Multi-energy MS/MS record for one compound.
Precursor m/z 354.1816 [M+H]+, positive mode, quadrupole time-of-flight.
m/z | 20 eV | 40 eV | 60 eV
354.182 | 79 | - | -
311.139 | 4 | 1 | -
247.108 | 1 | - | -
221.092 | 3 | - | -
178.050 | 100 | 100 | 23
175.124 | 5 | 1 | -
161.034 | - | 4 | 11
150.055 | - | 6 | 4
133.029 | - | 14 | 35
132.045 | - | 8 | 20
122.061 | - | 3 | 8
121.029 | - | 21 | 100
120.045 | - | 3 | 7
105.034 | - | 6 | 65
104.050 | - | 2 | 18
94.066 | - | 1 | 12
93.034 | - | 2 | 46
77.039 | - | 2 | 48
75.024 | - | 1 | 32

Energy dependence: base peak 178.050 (C9H8NO3+) at low CE -> 121.029 (C7H5O2+) at high CE.
Give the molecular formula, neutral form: C20H23N3O3. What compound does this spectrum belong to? 2-{3-[4-(3-methylphenyl)piperazine-1-carbonyl]phenoxy}acetamide. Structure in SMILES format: Cc1cccc(N2CCN(C(=O)c3cccc(OCC(N)=O)c3)CC2)c1.
